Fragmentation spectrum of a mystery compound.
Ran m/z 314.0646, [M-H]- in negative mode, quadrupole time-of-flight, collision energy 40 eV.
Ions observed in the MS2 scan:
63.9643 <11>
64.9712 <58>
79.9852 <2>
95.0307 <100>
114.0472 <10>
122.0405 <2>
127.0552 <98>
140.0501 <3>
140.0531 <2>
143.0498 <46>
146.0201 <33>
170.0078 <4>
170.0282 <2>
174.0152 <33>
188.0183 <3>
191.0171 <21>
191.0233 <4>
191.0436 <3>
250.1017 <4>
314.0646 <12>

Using [M-H]-, the arithmetic 314.0646 + 1.0073 gives 315.0719 Da for M.
58 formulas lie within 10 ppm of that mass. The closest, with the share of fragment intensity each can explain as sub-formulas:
C9H18FN3O4S2 -1.3 ppm, 96%
C7H12F3N7O2S -2.1 ppm, 98%
C17H14FNO2S -3.3 ppm, 96%
C9H15F2N3O5S +5.8 ppm, 98%
Fragment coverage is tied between C17H14FNO2S and C7H12F3N7O2S; the assignment is C17H14FNO2S (-3.3 ppm, RDBE 11).
Peak-by-peak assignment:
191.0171 C10H7O2S-, loss of C7H6FN
188.0183 C7H7FNO2S-, loss of C10H6
170.0078 C7H5FNOS-, loss of C10H8O
146.0201 C9H6S-, loss of C8H7FNO2
127.0552 C10H7-, loss of C7H6FNO2S
95.0307 C6H4F-, loss of C11H9NO2S
64.9712 HO2S-, loss of C17H12FN
Fragment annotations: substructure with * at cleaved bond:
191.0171 *S(=O)(=O)c1ccc2ccccc2c1
188.0183 *S(=O)(=O)NCc1ccc(F)cc1
127.0552 *c1ccc2ccccc2c1
95.0307 *c1ccc(F)cc1
So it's O=S(=O)(NCc1ccc(F)cc1)c1ccc2ccccc2c1, which fits C17H14FNO2S.
